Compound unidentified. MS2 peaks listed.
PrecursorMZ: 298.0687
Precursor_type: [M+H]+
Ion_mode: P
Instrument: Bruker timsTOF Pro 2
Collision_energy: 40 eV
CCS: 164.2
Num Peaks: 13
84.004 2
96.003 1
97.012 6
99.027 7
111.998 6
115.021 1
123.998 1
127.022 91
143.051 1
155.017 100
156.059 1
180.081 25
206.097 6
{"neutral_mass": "297.0606", "precursor_ion": "C12H16N3O2S2+", "fragments": "155.017 C7H7O2S+; 127.022 C6H7OS+; 99.027 C5H7S+", "formula": "C12H15N3O2S2", "rdbe": "7", "groups": "ester; methoxy; thioether; thiophene", "smiles": "CCCc1nnc(SCc2ccc(C(=O)OC)s2)[nH]1"}
